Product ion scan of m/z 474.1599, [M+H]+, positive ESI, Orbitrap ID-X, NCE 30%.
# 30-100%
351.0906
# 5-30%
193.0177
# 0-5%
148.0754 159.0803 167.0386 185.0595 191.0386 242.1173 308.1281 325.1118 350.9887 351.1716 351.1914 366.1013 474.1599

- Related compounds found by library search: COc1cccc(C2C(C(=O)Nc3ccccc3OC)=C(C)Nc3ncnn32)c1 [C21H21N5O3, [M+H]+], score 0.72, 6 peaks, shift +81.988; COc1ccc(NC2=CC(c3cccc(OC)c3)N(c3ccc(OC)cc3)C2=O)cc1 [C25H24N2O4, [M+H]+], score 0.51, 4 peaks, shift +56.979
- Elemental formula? C25H23N5O3S
- Precursor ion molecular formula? C25H24N5O3S+
- For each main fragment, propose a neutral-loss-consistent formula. 351.0906 C18H15N4O2S+; 308.1281 C19H18NO3+; 185.0595 C12H9O2+; 148.0754 C9H10NO+
- Which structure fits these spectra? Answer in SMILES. COc1ccc(NC(=O)C2=C(C)Nc3nc(-c4cccs4)nn3C2c2ccccc2OC)cc1
